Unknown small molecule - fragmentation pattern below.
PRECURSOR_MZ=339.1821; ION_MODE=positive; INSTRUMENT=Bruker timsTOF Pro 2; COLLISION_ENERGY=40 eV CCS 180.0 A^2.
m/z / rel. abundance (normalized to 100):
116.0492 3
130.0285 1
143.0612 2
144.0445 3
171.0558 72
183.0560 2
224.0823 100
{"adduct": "[M+H]+", "formula": "C19H22N4O2", "smiles": "CN(CC1CCOC1)C(=O)c1cnn(CCC#N)c1-c1ccccc1"}
